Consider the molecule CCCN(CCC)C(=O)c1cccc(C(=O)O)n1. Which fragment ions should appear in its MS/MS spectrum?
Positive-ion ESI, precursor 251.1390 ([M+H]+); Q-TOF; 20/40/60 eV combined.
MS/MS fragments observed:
Peak m/z: 78.034 94.029 122.024 149.036 177.103 191.082 209.093 251.139
Abund: 65.5 76.2 100.0 48.7 73.2 61.6 76.3 89.1
label: [C5H4N+] [C5H4NO+] [C6H4NO2+] [C7H5N2O2+] [C10H13N2O+] [C10H11N2O2+] [C10H13N2O3+] [C13H19N2O3+]
Collision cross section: 158.6
